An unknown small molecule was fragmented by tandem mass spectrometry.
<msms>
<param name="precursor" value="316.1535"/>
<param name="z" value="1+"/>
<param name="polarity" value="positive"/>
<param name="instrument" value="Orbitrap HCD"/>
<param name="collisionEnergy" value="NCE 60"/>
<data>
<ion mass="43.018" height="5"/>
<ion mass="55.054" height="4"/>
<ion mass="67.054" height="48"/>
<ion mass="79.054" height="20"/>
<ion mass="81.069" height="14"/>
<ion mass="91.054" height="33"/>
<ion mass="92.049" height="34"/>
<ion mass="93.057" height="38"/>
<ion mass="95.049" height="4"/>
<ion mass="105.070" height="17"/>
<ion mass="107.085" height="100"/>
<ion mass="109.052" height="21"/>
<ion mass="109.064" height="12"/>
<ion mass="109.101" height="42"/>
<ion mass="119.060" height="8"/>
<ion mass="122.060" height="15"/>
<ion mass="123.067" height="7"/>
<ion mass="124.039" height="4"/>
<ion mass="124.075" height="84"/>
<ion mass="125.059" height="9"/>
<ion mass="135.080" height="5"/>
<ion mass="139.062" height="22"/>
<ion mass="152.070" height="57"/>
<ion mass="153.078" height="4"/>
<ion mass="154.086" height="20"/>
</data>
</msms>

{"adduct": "[M+H]+", "formula": "C18H21NO4", "groups": "imide, methoxy, benzene ring", "smiles": "COc1ccc(N2C(=O)C3CC(C)=C(C)CC3C2=O)c(OC)c1"}
